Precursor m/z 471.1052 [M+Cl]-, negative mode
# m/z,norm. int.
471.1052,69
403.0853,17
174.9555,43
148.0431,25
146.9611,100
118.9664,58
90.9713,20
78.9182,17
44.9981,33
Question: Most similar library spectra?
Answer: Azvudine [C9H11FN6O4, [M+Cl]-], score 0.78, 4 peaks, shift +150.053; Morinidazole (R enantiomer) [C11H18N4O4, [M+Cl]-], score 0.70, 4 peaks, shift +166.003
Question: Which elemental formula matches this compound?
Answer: C21H29BrN2O3
Question: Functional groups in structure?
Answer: amide, lactam, benzene ring, aryl bromide
Question: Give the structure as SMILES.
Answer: CC(C)CN1CC(C(=O)NCC2(c3ccc(Br)cc3)CCOCC2)CC1=O
Question: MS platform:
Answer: Orbitrap ID-X, MSn scans merged into one pseudo-MS2
Question: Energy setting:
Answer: NCE 15/20/40/60 merged
